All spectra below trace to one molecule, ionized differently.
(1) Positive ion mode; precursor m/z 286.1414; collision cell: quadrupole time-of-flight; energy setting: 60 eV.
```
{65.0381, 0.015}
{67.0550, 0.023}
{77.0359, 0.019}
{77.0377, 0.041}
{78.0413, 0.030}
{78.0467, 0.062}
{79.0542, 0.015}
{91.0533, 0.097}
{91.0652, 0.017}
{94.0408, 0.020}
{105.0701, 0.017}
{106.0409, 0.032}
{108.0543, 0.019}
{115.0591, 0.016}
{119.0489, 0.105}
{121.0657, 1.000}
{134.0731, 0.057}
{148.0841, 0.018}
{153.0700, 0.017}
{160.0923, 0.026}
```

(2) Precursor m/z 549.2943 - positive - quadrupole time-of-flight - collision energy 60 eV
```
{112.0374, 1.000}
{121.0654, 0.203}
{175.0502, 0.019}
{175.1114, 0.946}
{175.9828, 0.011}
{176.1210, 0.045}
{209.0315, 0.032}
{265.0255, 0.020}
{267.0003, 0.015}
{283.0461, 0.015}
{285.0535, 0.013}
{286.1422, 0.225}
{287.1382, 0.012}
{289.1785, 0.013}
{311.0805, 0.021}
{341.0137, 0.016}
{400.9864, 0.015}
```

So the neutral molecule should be 263.1522 from 286.1414 as [M+Na]+, 263.1525 from 549.2943 as [2M+Na]+.
- What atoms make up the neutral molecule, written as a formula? C15H21NO3
- For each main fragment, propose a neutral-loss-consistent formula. from the [M+Na]+ precursor, 134.0731 C9H10O+, 121.0657 C8H9O+, 119.0489 C8H7O+, 91.0533 C7H7+, 78.0467 C6H6+
- Translate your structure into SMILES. COCC(=O)NC1(c2ccc(OC)cc2)CCCC1
- What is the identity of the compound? 2-methoxy-N-[1-(4-methoxyphenyl)cyclopentyl]acetamide
